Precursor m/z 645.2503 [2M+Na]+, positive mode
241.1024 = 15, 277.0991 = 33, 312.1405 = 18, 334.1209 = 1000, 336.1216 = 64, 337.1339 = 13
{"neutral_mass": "311.1304", "formula": "C14H21N3O3S", "smiles": "CCNC(=O)N1CCCC(NS(=O)(=O)c2ccccc2)C1", "name": "3-benzenesulfonamido-N-ethylpiperidine-1-carboxamide", "instrument": "Bruker timsTOF Pro 2", "collision_energy": "40 eV", "ccs": "240.3"}
